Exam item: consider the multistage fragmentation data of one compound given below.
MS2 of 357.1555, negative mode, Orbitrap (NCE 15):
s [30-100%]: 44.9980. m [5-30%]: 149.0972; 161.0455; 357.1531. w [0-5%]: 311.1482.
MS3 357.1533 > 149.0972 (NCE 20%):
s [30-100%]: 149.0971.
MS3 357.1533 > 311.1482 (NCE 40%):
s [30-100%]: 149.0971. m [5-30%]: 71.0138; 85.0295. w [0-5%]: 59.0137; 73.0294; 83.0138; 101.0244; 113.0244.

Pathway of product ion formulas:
C17H25O8- -(C7H12O7)-> C10H13O-
C17H25O8- -(CH2O2)-> C16H23O6-
{"adduct": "[M+HCOO]-", "formula": "C16H24O6", "class": "Lipids and lipid-like molecules > Prenol lipids > Terpene glycosides", "np_class": "Terpenoids; Monoterpenoids", "smiles": "c1cc(C(C)C)c(OC2OC(CO)C(O)C(O)C2O)cc1C", "name": "Thymol beta-D-glucopyranoside"}
